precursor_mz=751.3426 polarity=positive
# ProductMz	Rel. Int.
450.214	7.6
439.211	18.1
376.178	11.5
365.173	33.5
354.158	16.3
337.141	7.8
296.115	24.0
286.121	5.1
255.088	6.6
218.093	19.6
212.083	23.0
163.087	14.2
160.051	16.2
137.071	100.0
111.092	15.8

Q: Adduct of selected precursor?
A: [M+H]+
Q: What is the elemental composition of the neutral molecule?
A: C37H42N12O6
Q: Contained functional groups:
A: amide; alcohol; benzene ring; imidazole; pyrazole
Q: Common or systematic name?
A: STING agonist-3
Q: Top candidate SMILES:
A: CCn1nc(C)cc1C(=O)Nc1nc2cc(C(N)=O)ccc2n1CC=CCn1c(NC(=O)c2cc(C)nn2CC)nc2cc(C(N)=O)cc(OCCCO)c21
Q: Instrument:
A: Orbitrap ID-X
Q: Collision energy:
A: NCE 30
